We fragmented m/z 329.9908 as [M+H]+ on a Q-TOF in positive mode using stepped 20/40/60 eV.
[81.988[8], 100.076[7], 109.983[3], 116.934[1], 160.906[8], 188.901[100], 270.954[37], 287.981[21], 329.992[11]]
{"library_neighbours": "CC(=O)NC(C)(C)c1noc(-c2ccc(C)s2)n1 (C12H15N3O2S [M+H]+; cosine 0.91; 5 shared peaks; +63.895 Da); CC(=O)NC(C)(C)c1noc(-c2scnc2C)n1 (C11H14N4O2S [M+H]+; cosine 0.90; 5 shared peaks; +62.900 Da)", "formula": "C11H12BrN3O2S", "precursor_ion": "C11H13BrN3O2S+", "fragments": "287.981 C9H11BrN3OS+; 270.954 C9H8BrN2OS+; 160.906 C4H2BrS+; 100.076 C5H10NO+; 81.988 C4H2S+", "neutral_losses": "C2H2O (ketene) to 287.981", "smiles": "CC(=O)NC(C)(C)c1noc(-c2sccc2Br)n1"}
